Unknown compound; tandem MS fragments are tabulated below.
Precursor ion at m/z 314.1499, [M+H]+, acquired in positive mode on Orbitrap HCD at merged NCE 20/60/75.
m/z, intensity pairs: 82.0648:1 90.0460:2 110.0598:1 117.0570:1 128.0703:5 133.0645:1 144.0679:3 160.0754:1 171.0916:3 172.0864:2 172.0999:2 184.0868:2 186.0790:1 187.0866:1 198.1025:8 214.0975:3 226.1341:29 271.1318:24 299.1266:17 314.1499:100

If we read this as [M+H]+, the neutral should be 314.1499 - 1.0073 = 313.1426 Da.
Candidate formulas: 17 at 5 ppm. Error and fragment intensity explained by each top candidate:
C17H19N3O3 -0.1 ppm, 100%
C8H21FN7O3P -0.4 ppm, 100%
C9H23N5O5S +2.0 ppm, 90%
C10H16FN9O2 +4.9 ppm, 84%
Fragment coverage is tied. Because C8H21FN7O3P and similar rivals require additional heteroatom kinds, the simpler C17H19N3O3 is chosen (-0.1 ppm; RDBE 10).
Explaining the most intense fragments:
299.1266 C16H17N3O3+, loss of a methyl radical (CH3)
226.1341 C14H16N3+, loss of C3H4O3
214.0975 C12H12N3O+, loss of C5H8O2
198.1025 C12H12N3+, loss of C5H8O3
128.0703 C6H10NO2+, loss of C11H10N2O
Annotation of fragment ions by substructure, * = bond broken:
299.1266 *Oc1ccc(-c2cc(N3CCCC(C(=O)O)C3)ncn2)cc1
128.0703 *N1CCCC(C(=O)O)C1
Verdict: COc1ccc(-c2cc(N3CCCC(C(=O)O)C3)ncn2)cc1 (formula C17H19N3O3).
